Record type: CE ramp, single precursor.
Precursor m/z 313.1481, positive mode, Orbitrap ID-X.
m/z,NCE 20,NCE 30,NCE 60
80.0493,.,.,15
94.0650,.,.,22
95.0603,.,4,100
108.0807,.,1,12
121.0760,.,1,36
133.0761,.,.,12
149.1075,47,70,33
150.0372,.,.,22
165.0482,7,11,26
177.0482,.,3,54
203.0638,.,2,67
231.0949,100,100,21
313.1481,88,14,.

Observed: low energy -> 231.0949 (C13H15N2S+) base peak; high energy -> 95.0603 (C5H7N2+) base peak.
Q: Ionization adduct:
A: [M+H]+
Q: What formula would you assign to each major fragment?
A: 231.0949 C13H15N2S+; 203.0638 C11H11N2S+; 177.0482 C9H9N2S+; 165.0482 C8H9N2S+; 150.0372 C8H8NS+; 149.1075 C9H13N2+; 133.0761 C8H9N2+; 121.0760 C7H9N2+
Q: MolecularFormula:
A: C17H20N4S
Q: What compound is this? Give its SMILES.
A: Cc1cccc2sc(N3CCCCC3c3cnn(C)c3)nc12
